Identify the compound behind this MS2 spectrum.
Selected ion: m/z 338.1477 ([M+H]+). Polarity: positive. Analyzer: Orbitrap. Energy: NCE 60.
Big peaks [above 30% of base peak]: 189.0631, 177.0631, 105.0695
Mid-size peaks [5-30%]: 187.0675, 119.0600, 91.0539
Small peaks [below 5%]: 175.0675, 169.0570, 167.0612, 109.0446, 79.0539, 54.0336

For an [M+H]+ ion, the uncharged species has mass 338.1477 - 1.0073 = 337.1404 Da.
Of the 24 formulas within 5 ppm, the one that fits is C17H18F3N3O (+0.7 ppm, RDBE 9).
MS2 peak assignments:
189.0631 C8H8F3N2+, loss of C9H11NO
177.0631 C7H8F3N2+, loss of C10H11NO
119.0600 C7H7N2+, loss of C10H12F3NO
105.0695 C8H9+, loss of C9H10F3N3O
91.0539 C7H7+, loss of C10H12F3N3O; benzyl/tropylium
Here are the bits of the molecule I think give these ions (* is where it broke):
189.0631 *CCc1nc(C)cc(C(F)(F)F)n1
177.0631 *Cc1nc(C)cc(C(F)(F)F)n1
119.0600 *CCc1nc(*)cc(C)n1
105.0695 *CCc1ccccc1
The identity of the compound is Cc1cc(C(F)(F)F)nc(CCNC(=O)CCc2ccccc2)n1, formula C17H18F3N3O.
